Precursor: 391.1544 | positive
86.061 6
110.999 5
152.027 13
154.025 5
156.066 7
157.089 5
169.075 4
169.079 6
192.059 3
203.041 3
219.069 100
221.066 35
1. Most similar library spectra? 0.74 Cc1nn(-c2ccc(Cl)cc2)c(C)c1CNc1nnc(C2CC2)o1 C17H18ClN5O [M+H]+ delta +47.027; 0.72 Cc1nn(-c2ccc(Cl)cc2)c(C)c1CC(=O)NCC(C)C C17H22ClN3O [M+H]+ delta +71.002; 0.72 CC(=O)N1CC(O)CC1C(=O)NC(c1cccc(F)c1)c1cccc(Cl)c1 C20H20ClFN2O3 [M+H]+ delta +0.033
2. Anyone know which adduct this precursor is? [M+H]+
3. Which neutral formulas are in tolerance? C19H23ClN4O3 (+3.2 ppm), C16H33Cl2O4P (-5.7 ppm), C13H30N2O7S2 (-5.9 ppm); 130 CHNOPSFCl formulas within 10 ppm
4. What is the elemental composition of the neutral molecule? C19H23ClN4O3
5. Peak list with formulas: 219.069 C12H12ClN2+, 156.066 C7H10NO3+, 86.061 C4H8NO+
6. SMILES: CC(=O)N1CC(O)CC1C(=O)NC(C)c1cnn(-c2ccc(Cl)cc2)c1C
7. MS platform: Bruker timsTOF Pro 2
8. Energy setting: 20/40/60 eV combined
9. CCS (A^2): 277.4
